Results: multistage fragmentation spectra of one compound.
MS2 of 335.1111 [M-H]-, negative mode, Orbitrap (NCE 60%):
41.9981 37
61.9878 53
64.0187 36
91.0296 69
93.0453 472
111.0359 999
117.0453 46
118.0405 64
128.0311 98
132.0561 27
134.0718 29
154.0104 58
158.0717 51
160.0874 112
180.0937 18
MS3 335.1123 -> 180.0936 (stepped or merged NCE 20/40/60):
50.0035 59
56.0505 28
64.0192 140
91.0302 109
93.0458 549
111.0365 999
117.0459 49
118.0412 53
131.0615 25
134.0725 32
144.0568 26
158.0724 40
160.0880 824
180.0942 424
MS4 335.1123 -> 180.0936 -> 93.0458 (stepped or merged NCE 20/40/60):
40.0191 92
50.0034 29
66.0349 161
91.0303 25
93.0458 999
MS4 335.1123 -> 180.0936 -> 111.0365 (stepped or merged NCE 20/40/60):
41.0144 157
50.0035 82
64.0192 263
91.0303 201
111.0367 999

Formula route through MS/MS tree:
C16H14F3N4O- -(C7H3F2NO)-> C9H11FN3- -(C4H6FN)-> C5H5N2-
C16H14F3N4O- -(C7H3F2NO)-> C9H11FN3- -(C4H7N)-> C5H4FN2-
1. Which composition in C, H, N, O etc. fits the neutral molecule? C16H15F3N4O
2. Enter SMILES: O=C(Nc1cc(F)cc(F)c1)N1CCN(c2ncccc2F)CC1
